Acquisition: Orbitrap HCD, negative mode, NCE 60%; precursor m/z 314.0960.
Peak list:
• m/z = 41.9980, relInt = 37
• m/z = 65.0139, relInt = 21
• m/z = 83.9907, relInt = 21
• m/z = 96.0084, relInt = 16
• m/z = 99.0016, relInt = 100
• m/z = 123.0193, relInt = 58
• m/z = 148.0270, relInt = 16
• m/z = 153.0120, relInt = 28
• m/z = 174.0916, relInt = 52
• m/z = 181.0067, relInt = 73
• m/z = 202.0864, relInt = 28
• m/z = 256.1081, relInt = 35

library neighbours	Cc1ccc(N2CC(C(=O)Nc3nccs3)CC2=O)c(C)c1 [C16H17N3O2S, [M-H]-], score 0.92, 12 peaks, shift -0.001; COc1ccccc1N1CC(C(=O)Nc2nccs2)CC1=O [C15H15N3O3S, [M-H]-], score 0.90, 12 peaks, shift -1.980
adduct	[M-H]-
formula	C16H17N3O2S
diagnostic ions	41.9980 = cyanate
groups	amide, lactam, benzene ring, thiazole
name	1-(3,5-dimethylphenyl)-5-oxo-N-(1,3-thiazol-2-yl)pyrrolidine-3-carboxamide
smiles	Cc1cc(C)cc(N2CC(C(=O)Nc3nccs3)CC2=O)c1
